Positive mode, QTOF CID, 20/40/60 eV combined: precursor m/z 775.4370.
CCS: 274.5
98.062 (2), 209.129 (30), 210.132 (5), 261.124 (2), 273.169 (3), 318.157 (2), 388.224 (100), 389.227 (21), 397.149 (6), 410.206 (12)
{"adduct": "[2M+H]+", "formula": "C21H29N3O4", "fragments": "388.224 C21H30N3O4+; 209.129 C11H17N2O2+", "smiles": "CC(Cc1ccc(NC(=O)C2CCCN(C(=O)N3CCCC3)C2)cc1)C(=O)O"}
